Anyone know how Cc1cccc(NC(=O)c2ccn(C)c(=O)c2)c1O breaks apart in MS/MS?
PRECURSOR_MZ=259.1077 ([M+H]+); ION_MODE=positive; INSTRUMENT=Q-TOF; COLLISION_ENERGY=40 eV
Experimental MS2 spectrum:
mass	Abundance
109.0528	1000
80.0496	444
126.0561	422
241.0986	382
108.0441	283
136.0401	175
172.0773	130
78.0342	102
107.0500	93
202.0505	90
134.0602	81
198.0793	78
213.1038	71
77.0382	56
135.0552	38
123.0676	34
84.0450	32
174.0556	27
67.0185	25
67.0423	23
Ion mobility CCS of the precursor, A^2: 162.4
